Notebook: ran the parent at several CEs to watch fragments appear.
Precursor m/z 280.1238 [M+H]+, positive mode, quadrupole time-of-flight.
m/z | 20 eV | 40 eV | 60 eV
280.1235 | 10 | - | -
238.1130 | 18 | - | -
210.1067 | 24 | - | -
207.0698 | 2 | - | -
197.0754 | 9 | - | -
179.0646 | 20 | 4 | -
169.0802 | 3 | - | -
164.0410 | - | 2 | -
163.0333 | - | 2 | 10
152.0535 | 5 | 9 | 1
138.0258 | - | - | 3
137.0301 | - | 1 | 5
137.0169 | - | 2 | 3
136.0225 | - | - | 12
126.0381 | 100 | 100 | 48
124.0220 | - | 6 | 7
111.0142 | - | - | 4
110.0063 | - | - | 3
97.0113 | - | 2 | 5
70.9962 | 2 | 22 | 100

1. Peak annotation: 238.1130 C10H16N5S+; 126.0381 C6H8NS+
2. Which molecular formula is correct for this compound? C12H17N5OS
3. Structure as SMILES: CCc1nc(Cn2cc(CN(C)C(C)=O)nn2)cs1
4. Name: N-({1-[(2-ethyl-1,3-thiazol-4-yl)methyl]-1H-1,2,3-triazol-4-yl}methyl)-N-methylacetamide
